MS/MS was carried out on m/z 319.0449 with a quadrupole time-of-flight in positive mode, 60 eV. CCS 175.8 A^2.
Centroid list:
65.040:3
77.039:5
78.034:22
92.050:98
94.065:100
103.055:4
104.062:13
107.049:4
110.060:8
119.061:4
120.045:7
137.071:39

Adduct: [M+H]+
Formula: C15H15BrN2O
Smiles: Cc1ccc(C(=O)NC(C)c2cccc(Br)c2)cn1
